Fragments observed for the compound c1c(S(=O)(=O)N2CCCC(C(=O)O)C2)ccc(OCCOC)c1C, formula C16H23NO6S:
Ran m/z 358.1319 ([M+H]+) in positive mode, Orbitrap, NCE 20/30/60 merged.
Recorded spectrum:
59.0489 577 C3H7O+
79.0539 240 C6H7+
82.0650 80 C5H8N+
84.0806 98 C5H10N+
91.0539 129 C7H7+
95.0488 60 C6H7O+
105.0695 109 C8H9+
107.0488 158 C7H7O+
107.0853 41 C8H11+
109.0645 50 C7H9O+
112.0757 107 C6H10NO+
137.0594 64
150.0672 43 C9H10O2+
181.0861 46
229.0532 999 C10H13O4S+
260.1647 53
312.1266 792 C15H22NO4S+
340.1212 223 C16H22NO5S+
358.1316 56 C16H24NO6S+
